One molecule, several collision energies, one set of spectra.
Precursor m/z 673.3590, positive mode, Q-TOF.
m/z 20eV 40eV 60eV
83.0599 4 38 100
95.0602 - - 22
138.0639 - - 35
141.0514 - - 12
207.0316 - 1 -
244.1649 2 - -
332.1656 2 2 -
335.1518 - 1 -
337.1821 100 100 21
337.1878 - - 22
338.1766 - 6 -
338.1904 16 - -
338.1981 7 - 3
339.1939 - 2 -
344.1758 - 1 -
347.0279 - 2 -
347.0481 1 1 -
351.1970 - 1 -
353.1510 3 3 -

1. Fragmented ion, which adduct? [2M+H]+
2. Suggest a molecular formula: C17H22F2N4O
3. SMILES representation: Cn1cc(CNC(=O)NC(c2ccc(F)cc2F)C(C)(C)C)cn1
